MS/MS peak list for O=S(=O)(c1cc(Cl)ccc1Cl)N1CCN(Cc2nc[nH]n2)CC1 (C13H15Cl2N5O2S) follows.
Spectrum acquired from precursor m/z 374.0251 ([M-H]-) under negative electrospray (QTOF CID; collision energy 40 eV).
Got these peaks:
(144.962,12)[C6H3Cl2-]  (223.937,12)[C6H4Cl2NO2S-]  (292.984,13)  (292.994,100)[C10H11Cl2N2O2S-]  (294.015,6)
Ion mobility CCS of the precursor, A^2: 170.0
